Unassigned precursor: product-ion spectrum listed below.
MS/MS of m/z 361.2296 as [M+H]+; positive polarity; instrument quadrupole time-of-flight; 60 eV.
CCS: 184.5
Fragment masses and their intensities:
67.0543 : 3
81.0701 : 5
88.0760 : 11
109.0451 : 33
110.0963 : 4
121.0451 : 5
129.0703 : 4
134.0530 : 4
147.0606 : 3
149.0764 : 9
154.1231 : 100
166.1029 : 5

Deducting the [M+H]+ adduct from the precursor gives 361.2296 - 1.0073 = 360.2223 Da.
For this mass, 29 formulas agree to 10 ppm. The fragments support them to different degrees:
C18H30F2N2O3 -0.3 ppm, 87%
C21H29FN2O2 +2.8 ppm, 100%
C14H26F2N8O +7.1 ppm, 96%
Selected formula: C21H29FN2O2 (error +2.8 ppm, RDBE 8).
So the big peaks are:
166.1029 C10H13FN+, loss of C11H17NO2
154.1231 C9H16NO+, loss of C12H14FNO
149.0764 C10H10F+, loss of C11H20N2O2
121.0451 C8H6F+, loss of C13H24N2O2
109.0451 C7H6F+, loss of C14H24N2O2; fluorobenzyl
88.0760 C4H10NO+, loss of C17H20FNO
81.0701 C6H9+, loss of C15H21FN2O2
Which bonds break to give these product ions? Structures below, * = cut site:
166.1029 *NCC1(c2cccc(F)c2)CC1
154.1231 *C1(N2CCOCC2)CCCC1
149.0764 *CC1(c2cccc(F)c2)CC1
88.0760 *N1CCOCC1
Compound: c1ccc(C2(CNC(=O)CC3(N4CCOCC4)CCCC3)CC2)cc1F; Formula: C21H29FN2O2
